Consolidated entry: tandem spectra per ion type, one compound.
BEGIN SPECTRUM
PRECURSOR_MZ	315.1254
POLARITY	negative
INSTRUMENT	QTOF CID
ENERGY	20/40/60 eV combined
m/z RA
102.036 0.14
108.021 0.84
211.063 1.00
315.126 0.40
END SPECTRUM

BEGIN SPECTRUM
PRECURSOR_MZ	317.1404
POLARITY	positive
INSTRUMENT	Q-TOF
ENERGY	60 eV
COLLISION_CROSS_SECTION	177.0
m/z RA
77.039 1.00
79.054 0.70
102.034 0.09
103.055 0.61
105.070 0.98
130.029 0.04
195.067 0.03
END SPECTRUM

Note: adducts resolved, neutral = 316.1327 from 315.1254 as [M-H]-; 316.1331 from 317.1404 as [M+H]+.
- Neutral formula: C19H16N4O
- Major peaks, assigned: from the [M-H]- precursor, 211.063 C11H7N4O-, 108.021 C4H2N3O-, 102.036 C7H4N-
- Tentative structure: N#Cc1cccc(C(=O)Nc2ccnn2CCc2ccccc2)c1
